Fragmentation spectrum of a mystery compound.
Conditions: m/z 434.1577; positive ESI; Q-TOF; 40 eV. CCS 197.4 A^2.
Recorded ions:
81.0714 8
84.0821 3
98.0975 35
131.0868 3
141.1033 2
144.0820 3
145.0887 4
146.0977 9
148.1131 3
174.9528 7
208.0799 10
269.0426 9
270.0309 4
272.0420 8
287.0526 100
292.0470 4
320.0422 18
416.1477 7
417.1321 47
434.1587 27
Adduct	[M+H]+
Neutral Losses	H3N (ammonia) to 417.1321
Formula	C21H27N3O3S2
Smiles	CC1CN(S(=O)(=O)c2ccsc2C(=O)NCC2CCCCN2)Cc2ccccc21
